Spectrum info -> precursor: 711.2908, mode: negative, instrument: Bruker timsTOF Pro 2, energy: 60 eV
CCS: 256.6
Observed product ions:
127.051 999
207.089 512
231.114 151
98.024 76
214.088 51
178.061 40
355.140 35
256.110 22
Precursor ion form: [2M-H]-. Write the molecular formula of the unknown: C18H20N4O4. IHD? 11. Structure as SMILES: O=C(O)Cn1ccc(NC(=O)C2CC(=O)N(CCc3ccccc3)C2)n1. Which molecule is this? 2-{3-[5-oxo-1-(2-phenylethyl)pyrrolidine-3-amido]-1H-pyrazol-1-yl}acetic acid.
